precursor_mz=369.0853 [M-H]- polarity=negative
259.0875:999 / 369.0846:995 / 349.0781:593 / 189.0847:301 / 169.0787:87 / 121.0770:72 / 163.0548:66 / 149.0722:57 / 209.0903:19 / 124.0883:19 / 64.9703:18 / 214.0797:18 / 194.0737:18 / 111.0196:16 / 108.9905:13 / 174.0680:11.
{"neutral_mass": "370.0923", "candidate_formulas": "C12H17F3N4O4S (+0.9 ppm), C16H23N2O2PS2 (-3.5 ppm), C22H14N2O4 (-7.5 ppm), C14H21ClF6S (-8.4 ppm), C22H20ClFS (-8.8 ppm); 141 CHNOPSFCl formulas within 10 ppm", "formula": "C12H17F3N4O4S", "fragments": "349.0781 C12H15F2N4O4S-; 259.0875 C9H15N4O3S-; 189.0847 C8H11F2N2O-; 169.0787 C8H10FN2O-; 163.0548 C5H11N2O2S-; 121.0770 C7H9N2-", "rdbe": "5", "smiles": "S(=O)(=O)(NC1CCN(C(=O)CC(F)(F)F)CC1)c1c(N)noc1C", "instrument": "Bruker timsTOF Pro 2", "collision_energy": "stepped 20/40/60 eV", "ccs": "178.5"}
